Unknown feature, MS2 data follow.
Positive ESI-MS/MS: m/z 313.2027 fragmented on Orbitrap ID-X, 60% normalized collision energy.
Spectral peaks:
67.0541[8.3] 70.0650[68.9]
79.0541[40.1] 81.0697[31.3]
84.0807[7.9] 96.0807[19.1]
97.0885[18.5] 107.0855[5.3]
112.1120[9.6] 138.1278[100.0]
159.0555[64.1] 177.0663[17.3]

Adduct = [M+H]+
Neutral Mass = 312.1950
Precursor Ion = C18H25N4O+
Fragments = 159.0555 C9H7N2O+, 138.1278 C9H16N+, 70.0650 C4H8N+
Diagnostic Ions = 84.0807 = tetrahydropyridinium (piperidine type)
Formula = C18H24N4O
Rdbe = 9
Class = Organoheterocyclic compounds > Benzopyrazoles > Indazoles
Groups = amide; tertiary amine; benzene ring; piperidine; pyrazole
Smiles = n1c(C(=O)NC2CC3CCCC(C2)N3C)c2ccccc2n1C
